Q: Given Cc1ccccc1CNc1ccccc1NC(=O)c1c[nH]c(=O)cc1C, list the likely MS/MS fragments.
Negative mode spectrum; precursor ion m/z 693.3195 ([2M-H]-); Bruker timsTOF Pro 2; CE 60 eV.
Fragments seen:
mass: [108.0456,133.0430,197.0702,199.0877,225.0652,237.1026,303.1526,346.1577]
intensity: [0.87,0.09,0.08,0.09,0.07,0.61,0.06,1.00]
assignment: ["C6H6NO-",null,"C12H9N2O-","C12H11N2O-","C13H9N2O2-","C15H13N2O-",null,"C21H20N3O2-"]
CCS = 267.0
